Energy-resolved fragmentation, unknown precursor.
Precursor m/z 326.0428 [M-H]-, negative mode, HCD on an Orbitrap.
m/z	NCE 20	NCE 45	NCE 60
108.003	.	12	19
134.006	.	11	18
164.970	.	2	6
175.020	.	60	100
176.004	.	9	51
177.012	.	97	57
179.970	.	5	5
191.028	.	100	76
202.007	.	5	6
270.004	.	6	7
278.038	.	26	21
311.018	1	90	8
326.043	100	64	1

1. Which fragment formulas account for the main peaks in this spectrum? 311.018 C15H9N3OS2-, 278.038 C15H8N3OS-, 134.006 C7H4NS-, 108.003 C6H4S-
2. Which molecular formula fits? C16H13N3OS2
3. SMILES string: c1(NC(=O)c2cccc(SC)c2)nc(-c2ccccn2)cs1
